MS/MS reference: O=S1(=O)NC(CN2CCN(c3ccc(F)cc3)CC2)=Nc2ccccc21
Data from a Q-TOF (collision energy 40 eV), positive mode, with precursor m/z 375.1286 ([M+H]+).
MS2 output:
> 30 %: 150.0719 [C9H9FN+], 193.1142 [C11H14FN2+]
5–30 %: 70.0654 [C4H8N+], 122.0408 [C7H5FN+], 178.0908
≤ 5 %: 138.0717 [C8H9FN+], 177.0825 [C10H10FN2+]
Ion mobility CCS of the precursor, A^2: 181.5
